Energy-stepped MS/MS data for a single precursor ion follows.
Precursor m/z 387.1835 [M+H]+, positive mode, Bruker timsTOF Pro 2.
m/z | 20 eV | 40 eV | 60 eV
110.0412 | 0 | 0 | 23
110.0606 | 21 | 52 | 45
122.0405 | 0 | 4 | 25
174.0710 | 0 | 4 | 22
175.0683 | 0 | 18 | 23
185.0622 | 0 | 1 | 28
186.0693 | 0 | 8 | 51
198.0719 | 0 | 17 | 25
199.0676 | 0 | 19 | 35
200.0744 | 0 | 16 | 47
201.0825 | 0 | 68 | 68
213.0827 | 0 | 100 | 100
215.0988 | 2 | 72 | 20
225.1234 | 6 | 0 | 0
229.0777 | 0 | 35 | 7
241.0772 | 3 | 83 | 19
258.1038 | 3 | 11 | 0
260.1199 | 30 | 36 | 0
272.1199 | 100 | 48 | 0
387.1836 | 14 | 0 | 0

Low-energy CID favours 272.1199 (C15H15FN3O+), whereas high-energy CID favours 213.0827 (C13H10FN2+).
formula	C20H23FN4O3
smiles	CN1C(=O)CC(CNC(=O)C2CCOC2)C1c1cnn(-c2ccc(F)cc2)c1
